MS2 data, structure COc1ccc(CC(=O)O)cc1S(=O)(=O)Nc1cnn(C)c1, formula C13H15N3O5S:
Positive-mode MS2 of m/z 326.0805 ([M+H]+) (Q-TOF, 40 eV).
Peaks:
strong (>30%): 96.0562 [C4H6N3+] 97.0638
medium (5-30%): 91.0548 [C7H7+] 107.0499 [C7H7O+] 121.0654 [C8H9O+] 135.0446 [C8H7O2+] 184.0880 280.0759 [C12H14N3O3S+]
Collision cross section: 167.8
